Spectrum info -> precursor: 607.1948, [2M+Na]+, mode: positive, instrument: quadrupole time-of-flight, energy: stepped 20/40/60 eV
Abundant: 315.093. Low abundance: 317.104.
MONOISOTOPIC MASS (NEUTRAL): 292.1035. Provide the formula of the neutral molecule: C12H15F3N2O3. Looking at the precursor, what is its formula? C24H30F6N4NaO6+.
